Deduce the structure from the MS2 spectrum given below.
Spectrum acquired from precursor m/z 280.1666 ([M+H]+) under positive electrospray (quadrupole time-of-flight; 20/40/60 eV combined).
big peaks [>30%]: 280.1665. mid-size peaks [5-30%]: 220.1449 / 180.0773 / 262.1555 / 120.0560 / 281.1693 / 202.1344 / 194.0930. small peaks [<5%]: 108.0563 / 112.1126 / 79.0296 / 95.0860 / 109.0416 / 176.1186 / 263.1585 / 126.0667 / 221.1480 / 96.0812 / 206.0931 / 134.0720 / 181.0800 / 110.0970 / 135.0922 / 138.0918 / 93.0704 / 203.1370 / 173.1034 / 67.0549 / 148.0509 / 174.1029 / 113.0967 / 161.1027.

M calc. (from [M+H]+): 280.1666 - 1.0073 = 279.1593 Da
10 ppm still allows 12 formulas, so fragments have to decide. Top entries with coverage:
C12H26NO4P -2.2 ppm, 49%
C14H21N3O3 +3.7 ppm, 84%
C12H18FN7 -5.2 ppm, 51%
C9H22ClN7O +6.8 ppm, 56%
C8H22N7O2P +7.4 ppm, 57%
Result: C14H21N3O3 explains the most MS/MS signal at +3.7 ppm, RDBE 6.
Major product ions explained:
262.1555 C14H20N3O2+, loss of water (H2O)
220.1449 C12H18N3O+, loss of C2H4O2
202.1344 C12H16N3+, loss of C2H6O3
180.0773 C8H10N3O2+, loss of C6H12O
120.0560 C6H6N3+, loss of C8H16O3
Substructures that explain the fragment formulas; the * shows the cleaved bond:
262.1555 *C(C)C1CCN(c2nc(C)cc(C(=O)OC)n2)CC1
220.1449 *c1cc(C)nc(N2CCC(C(C)O)CC2)n1
202.1344 *c1cc(C)nc(N2CCC(C(*)C)CC2)n1
The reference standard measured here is methyl 2-[4-(1-hydroxyethyl)piperidin-1-yl]-6-methylpyrimidine-4-carboxylate, C14H21N3O3, COC(=O)c1cc(C)nc(N2CCC(C(C)O)CC2)n1.
